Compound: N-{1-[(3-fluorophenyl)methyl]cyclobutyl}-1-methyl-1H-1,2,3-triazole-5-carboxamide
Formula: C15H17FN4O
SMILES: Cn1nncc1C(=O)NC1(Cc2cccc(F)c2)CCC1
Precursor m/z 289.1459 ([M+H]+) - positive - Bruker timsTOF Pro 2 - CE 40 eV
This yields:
strong (>30%): 84.057 [C3H6N3+] 127.063 [C4H7N4O+]
medium (5-30%): 109.046 [C7H6F+]
Collision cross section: 167.2
